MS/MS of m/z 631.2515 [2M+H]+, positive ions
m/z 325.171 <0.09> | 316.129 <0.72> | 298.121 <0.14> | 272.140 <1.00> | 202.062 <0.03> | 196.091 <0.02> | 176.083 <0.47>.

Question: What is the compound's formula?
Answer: C16H17N3O4
Question: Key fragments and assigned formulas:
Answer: 316.129 C16H18N3O4+, 272.140 C15H18N3O2+, 176.083 C9H10N3O+
Question: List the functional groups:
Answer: carboxylic acid, amide, benzene ring, imidazole
Question: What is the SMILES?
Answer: CC1(C)CC1(C(=O)O)C(=O)Nc1cccc(-n2cc[nH]c2=O)c1
Question: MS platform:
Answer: Bruker timsTOF Pro 2
Question: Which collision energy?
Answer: 40 eV
Question: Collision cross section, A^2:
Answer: 245.2
